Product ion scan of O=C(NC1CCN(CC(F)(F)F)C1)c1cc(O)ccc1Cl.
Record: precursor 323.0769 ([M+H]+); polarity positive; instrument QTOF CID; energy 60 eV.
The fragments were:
strong (>30%): 99.0000 126.9949 [C6H4ClO+] 154.9917
medium (5-30%): 72.9847 83.0107 [C2H2F3+] 110.0217 [C3H3F3N+]
weak (<5%): 112.0375 [C3H5F3N+] 152.0686 [C6H9F3N+]
